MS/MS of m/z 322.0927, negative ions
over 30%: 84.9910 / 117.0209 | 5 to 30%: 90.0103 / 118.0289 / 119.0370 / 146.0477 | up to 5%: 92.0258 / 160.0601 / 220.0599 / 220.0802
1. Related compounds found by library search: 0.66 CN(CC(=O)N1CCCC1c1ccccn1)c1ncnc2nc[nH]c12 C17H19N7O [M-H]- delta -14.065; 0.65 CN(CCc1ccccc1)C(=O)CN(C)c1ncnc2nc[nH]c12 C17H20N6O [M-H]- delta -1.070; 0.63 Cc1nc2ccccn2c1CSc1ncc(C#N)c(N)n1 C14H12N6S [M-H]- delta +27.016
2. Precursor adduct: [M-H]-
3. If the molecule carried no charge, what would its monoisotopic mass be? 323.0994
4. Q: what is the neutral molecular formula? C14H12F3N5O
5. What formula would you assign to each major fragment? 146.0477 C6H4N5-; 117.0209 C5HN4-; 84.9910 CF3O-
6. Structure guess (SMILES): c1nc(N(C)Cc2ccccc2OC(F)(F)F)c2[nH]cnc2n1
7. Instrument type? Bruker timsTOF Pro 2
8. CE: 60 eV
9. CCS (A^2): 170.0
